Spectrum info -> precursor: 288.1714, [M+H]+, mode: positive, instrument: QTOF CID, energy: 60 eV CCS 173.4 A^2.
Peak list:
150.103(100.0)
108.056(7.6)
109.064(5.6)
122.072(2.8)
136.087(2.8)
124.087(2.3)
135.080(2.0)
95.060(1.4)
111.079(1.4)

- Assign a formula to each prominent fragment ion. 150.103 C8H12N3+; 109.064 C7H9O+; 108.056 C5H6N3+
- Suggest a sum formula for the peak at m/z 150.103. C8H12N3+
- Empirical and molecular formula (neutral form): C16H21N3O2
- What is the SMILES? CCOc1ccc(OC(C)c2nnc3n2CCCC3)cc1
